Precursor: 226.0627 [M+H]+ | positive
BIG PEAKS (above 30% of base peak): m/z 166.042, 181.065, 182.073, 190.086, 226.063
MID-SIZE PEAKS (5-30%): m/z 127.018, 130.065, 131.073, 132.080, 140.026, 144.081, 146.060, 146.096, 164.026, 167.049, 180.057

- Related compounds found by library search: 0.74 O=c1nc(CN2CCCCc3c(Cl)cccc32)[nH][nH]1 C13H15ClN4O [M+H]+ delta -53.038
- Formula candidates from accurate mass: C10H12NO3P (-0.3 ppm), C11H12ClNO2 (-1.0 ppm), C6H13Cl2N5 (+2.8 ppm), C7H10F3N3S (+3.0 ppm), C6H9F2N3O4 (-3.1 ppm); 6 CHNOPSFCl formulas within 5 ppm
- Predicted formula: C11H12ClNO2
- Assign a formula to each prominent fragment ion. 182.073 C10H13ClN+, 181.065 C10H12ClN+, 166.042 C9H9ClN+
- In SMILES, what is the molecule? CC1(C)C(C(=O)O)C1c1ccncc1Cl
- Which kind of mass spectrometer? Orbitrap ID-X
- Which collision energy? merged NCE 20/30/60
